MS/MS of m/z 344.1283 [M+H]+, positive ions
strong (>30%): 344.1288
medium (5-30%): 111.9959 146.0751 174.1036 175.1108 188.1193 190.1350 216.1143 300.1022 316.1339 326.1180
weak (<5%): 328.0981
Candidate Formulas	C14H18F5NO3 (+1.0 ppm), C16H23Cl2N3O (-2.3 ppm), C17H18ClN5O (+3.0 ppm), C11H17N7O6 (-8.8 ppm); 68 CHNOPSFCl formulas within 10 ppm
Formula	C17H18ClN5O
Fragments	326.1180 C17H17ClN5+, 316.1339 C16H19ClN5+, 300.1022 C15H15ClN5+, 190.1350 C11H16N3+, 111.9959 C5H3ClN+
Neutral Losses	H2O (water) to 326.1180; CO (carbon monoxide) to 316.1339
Groups	amide, pyridine, pyrazole, aryl chloride
Smiles	c1(C(=O)Nc2ccc(Cl)cn2)cc(C(C)C)nc2c1c(C)nn2C
Instrument	Bruker timsTOF Pro 2
Collision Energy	20/40/60 eV combined
Ccs	187.7
